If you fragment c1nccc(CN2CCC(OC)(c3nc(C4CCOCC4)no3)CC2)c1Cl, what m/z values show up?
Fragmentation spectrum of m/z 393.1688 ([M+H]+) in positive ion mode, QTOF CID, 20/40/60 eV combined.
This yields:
83.0491 [0.09] (C5H7O+), 98.0605 [0.24], 110.0605 [0.05] (C6H8NO+), 123.0557 [0.28] (C6H7N2O+), 126.0109 [0.36] (C6H5ClN+), 155.0374 [0.42] (C7H8ClN2+), 162.0914 [0.07], 190.0868 [0.10] (C11H12NO2+), 207.0681 [0.08] (C11H12ClN2+), 239.0946 [0.21] (C12H16ClN2O+), 361.1429 [0.33] (C18H22ClN4O2+), 393.1696 [1.00] (C19H26ClN4O3+)
CCS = 199.6
